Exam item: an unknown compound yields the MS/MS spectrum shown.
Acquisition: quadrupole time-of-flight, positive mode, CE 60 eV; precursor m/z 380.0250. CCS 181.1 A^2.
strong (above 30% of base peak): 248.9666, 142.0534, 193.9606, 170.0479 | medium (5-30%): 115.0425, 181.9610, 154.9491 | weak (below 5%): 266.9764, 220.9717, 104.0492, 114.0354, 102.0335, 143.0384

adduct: [M+H]+
neutral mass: 379.0168
precursor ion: C15H15BrN3O4+
fragments: 248.9666 C10H6BrN2O+, 220.9717 C9H6BrN2+, 170.0479 C10H6N2O+, 154.9491 C6H4Br+, 142.0534 C9H6N2+
formula: C15H14BrN3O4
smiles: O=C(O)C1CN(C(=O)c2cn(-c3ccc(Br)cc3)cn2)CCO1
